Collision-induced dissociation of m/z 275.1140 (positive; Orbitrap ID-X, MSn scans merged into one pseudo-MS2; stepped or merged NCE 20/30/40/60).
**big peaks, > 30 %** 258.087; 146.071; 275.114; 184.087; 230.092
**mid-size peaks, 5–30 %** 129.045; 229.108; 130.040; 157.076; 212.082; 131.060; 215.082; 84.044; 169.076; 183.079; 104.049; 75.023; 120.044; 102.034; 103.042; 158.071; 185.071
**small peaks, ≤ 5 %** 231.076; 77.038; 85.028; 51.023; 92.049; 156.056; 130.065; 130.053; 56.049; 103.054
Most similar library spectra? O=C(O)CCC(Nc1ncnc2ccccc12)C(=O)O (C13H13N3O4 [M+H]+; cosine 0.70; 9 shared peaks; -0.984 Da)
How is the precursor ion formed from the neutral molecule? [M+H]+
neutral_monoisotopic_mass: 274.1066
Candidate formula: C13H14N4O3
Q: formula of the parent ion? C13H15N4O3+
Can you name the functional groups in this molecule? carboxylic acid, amide, benzene ring, pyrimidine
Proposed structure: NC(=O)CCC(Nc1ncnc2ccccc12)C(=O)O
